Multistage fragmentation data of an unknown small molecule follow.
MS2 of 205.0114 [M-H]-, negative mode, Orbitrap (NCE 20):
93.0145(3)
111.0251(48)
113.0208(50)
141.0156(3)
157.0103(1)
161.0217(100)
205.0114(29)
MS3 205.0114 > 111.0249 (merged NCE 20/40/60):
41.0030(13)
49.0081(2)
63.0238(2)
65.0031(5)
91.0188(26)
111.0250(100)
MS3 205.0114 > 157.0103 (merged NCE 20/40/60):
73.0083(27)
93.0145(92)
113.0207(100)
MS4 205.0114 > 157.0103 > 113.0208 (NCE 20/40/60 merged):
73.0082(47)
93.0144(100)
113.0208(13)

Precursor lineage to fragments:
C8H4F3O3- -(C2F2O2)-> C6H4FO-
C8H4F3O3- -(CHFO)-> C7H3F2O2- -(CO2)-> C6H3F2-
Q: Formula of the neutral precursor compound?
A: C8H5F3O3
Q: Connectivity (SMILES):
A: O=C(O)c1cc(F)cc(OC(F)F)c1
Q: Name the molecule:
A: 3-(difluoromethoxy)-5-fluorobenzoic acid
